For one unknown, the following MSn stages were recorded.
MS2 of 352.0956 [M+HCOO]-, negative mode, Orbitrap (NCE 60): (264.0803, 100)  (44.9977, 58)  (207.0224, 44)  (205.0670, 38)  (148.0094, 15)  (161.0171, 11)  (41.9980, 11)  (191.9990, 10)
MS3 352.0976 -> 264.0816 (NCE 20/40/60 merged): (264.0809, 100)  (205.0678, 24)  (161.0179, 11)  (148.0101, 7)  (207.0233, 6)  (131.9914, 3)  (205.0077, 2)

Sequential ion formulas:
C15H18N3O5S- -(C3H4O3)-> C12H14N3O2S-
formula	C14H17N3O3S
smiles	C(CCNc1ncc(C(=O)OC)c2sccc12)NC(C)=O
